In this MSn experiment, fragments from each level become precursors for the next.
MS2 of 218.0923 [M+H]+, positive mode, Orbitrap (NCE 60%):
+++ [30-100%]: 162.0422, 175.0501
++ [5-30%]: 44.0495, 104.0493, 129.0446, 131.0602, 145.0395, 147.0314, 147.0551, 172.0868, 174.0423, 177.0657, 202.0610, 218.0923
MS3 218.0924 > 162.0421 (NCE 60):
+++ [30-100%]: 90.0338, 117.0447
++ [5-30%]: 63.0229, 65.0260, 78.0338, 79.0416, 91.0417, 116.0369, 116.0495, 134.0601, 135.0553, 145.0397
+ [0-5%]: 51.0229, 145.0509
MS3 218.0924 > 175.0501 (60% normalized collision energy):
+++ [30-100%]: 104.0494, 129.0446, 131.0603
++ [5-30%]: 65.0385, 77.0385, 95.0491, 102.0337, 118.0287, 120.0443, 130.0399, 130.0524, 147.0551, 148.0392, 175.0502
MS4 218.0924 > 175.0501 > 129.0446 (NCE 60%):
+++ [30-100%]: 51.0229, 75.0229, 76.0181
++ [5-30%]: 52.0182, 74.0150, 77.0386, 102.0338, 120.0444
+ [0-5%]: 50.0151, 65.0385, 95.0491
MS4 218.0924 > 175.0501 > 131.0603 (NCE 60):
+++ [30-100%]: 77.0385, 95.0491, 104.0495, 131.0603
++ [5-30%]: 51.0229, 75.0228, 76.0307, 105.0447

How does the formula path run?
C11H12N3O2+ -(C2H5N)-> C9H7N2O2+ -(CH2O2)-> C8H5N2+
C11H12N3O2+ -(C2H5N)-> C9H7N2O2+ -(CO2)-> C8H7N2+
Question: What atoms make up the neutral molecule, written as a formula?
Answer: C11H11N3O2
Question: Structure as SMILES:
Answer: CN(C)c1ncnc2cc(C(=O)O)ccc12
